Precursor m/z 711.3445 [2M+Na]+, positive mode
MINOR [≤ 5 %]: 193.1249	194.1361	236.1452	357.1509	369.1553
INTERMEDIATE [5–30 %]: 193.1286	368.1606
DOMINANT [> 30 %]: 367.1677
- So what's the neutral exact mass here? 344.1770
- Which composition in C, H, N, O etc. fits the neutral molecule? C16H28N2O4S
- Which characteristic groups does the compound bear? amide, sulfone, alcohol, tertiary amine, piperazine
- Proposed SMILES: C1(O)CCCC1N1CCN(C(=O)CS(=O)(=O)C2CCCC2)CC1
- Instrument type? Bruker timsTOF Pro 2
- Energy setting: stepped 20/40/60 eV
